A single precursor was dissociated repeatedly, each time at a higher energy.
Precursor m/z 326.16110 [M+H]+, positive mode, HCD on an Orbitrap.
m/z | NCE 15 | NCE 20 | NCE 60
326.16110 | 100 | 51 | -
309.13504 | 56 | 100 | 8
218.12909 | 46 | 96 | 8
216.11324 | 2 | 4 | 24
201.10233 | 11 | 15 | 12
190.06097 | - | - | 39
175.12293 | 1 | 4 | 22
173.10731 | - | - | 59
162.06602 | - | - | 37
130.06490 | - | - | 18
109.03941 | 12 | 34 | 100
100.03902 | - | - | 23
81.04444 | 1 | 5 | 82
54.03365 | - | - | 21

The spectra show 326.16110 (C17H20N5O2+) as the strongest signal at low energy, with 109.03941 (C5H5N2O+) taking its place at high energy.
{"formula": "C17H19N5O2", "smiles": "NC(=O)c1ccc(N2CCCCC2)c(NC(=O)c2ccnnc2)c1"}
